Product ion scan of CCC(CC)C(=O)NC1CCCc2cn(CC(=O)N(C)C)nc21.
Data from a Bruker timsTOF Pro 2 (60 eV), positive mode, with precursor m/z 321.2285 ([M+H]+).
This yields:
- HIGH: 133.0769 [C8H9N2+]
- MID: 77.0388,79.0545 [C6H7+],86.0605 [C4H8NO+],104.0502 [C7H6N+],106.0657 [C7H8N+],118.0534 [C7H6N2+],119.0604 [C7H7N2+],131.0612 [C8H7N2+],135.0922 [C8H11N2+]
- LOW: 72.0446 [C3H6NO+],80.0498 [C5H6N+],92.0503 [C6H6N+],93.0578 [C6H7N+],103.0544,115.0557,116.0507 [C8H6N+],161.0713 [C9H9N2O+],170.0602,206.1297 [C11H16N3O+]
